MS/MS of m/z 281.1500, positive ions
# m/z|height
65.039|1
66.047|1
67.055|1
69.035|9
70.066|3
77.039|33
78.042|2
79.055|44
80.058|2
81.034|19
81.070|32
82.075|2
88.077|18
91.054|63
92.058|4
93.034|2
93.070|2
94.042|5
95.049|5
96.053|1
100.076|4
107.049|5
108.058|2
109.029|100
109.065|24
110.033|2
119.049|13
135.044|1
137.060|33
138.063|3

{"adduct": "[M+H]+", "candidate_formulas": "C14H20N2O4 (+1.5 ppm), C9H21ClN6O2 (+4.5 ppm), C15H21FN2S (+6.3 ppm), C14H23ClF2O (+7.8 ppm); 18 CHNOPSFCl formulas within 10 ppm", "formula": "C14H20N2O4", "smiles": "CC(C)c1ccoc1C(=O)NCC(=O)N1CCOCC1", "instrument": "Bruker timsTOF Pro 2", "collision_energy": "60 eV", "ccs": "169.0"}
